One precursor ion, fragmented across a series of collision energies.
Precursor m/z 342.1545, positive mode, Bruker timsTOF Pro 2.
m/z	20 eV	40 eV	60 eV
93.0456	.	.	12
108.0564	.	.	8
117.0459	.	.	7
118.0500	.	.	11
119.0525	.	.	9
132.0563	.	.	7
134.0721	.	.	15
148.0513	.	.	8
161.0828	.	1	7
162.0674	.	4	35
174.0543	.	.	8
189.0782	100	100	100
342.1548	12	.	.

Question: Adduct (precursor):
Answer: [M+H]+
Question: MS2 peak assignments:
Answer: 189.0782 C9H9N4O+; 162.0674 C8H8N3O+
Question: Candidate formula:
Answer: C15H18F3N5O
Question: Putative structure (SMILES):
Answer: Cc1nn(C)c(-n2cccn2)c1C(=O)N1CCC(C(F)(F)F)CC1
